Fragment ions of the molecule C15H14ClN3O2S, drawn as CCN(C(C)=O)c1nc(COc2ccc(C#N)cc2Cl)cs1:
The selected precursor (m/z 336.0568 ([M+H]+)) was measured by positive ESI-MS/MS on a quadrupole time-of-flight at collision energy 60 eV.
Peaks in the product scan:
 Product m/z     Int. [%]   Annotation
      69.045           16
      70.995           30
      71.060           10
      86.006           23      C3H4NS+
     113.017          100     C4H5N2S+
     114.037           12
     141.048           23     C6H9N2S+
     142.056           71    C6H10N2S+
Ion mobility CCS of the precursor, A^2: 177.5
